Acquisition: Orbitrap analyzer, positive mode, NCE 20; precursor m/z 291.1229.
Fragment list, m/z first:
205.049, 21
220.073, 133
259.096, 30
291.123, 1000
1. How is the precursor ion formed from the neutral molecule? [M+H]+
2. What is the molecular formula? C16H18O5
3. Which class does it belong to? Coumarins and derivatives
4. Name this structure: (-)-Toddanol
5. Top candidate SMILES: C=C(C)C(O)Cc1c(OC)cc2oc(=O)ccc2c1OC
